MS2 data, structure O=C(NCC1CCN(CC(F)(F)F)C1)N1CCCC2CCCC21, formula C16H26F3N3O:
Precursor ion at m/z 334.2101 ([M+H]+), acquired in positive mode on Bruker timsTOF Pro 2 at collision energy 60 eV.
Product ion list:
# s (30-100%)
79.0550,81.0708,96.0819,109.1018,110.0969,124.1128,134.0972,152.1081,164.0687,166.0847
# m (5-30%)
110.0219,126.1290
Ion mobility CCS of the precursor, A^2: 173.3
